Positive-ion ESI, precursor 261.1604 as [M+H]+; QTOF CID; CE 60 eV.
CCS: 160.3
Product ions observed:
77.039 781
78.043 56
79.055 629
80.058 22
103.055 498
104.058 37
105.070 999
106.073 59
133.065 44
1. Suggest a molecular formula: C15H20N2O2
2. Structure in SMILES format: Cc1cccc(C(=O)N2CCC(CC(N)=O)C2)c1C
3. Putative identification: 2-[1-(2,3-dimethylbenzoyl)pyrrolidin-3-yl]acetamide
